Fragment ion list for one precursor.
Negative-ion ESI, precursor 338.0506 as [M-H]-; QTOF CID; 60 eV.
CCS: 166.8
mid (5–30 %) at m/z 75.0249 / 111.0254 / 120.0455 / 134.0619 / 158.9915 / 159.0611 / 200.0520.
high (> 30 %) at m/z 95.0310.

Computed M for [M-H]-: 338.0506 + 1.0073 = 339.0579
Accurate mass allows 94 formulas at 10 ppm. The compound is C15H14FNO5S (+0.6 ppm, 9 rings plus double bonds).
Diagnostic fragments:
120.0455 C7H6NO-, loss of C8H7FO4S
111.0254 C6H4FO-, loss of C9H9NO4S
95.0310 C6H4F-, loss of C9H9NO5S
Match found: C15H14FNO5S / CCN(c1cccc(O)c1)S(=O)(=O)c1cc(F)cc(C(=O)O)c1
